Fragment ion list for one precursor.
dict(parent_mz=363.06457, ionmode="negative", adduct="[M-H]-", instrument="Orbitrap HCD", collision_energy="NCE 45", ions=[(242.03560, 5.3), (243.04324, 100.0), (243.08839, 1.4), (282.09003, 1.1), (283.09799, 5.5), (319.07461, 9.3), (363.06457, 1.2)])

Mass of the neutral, [M-H]- basis: 363.06457 + 1.0073 = 364.0718 Da
Formula: C19H13ClN4O2, -2.4 ppm, RDBE 15 (one of 74 candidates at 5 ppm).
Peak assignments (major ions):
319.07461 C18H12ClN4-, loss of carbon dioxide (CO2)
283.09799 C18H11N4-, loss of CHClO2
243.04324 C12H8ClN4-, loss of C7H4O2
Formula C19H13ClN4O2 - structure O=C(O)c1cccc(Nc2c(-c3cccc(Cl)c3)nc3cnccn23)c1.
